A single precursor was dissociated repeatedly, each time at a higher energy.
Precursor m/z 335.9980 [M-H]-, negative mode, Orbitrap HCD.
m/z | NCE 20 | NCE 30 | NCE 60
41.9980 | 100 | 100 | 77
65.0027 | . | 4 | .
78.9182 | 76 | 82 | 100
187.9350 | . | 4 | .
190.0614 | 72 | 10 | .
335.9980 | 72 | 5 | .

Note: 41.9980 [CNO-] is the top peak at low CE, replaced by 78.9182 [Br-] once the energy is high.
fragments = 190.0614 C9H8N3O2-, 78.9182 Br-, 41.9980 CNO-
formula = C13H12BrN3O3
smiles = O=C(NCCNC(=O)c1ccc(Br)o1)c1cccnc1
